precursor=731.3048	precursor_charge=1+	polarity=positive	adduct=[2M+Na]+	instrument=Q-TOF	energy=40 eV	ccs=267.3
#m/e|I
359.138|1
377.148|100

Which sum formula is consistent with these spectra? C20H22N2O4.
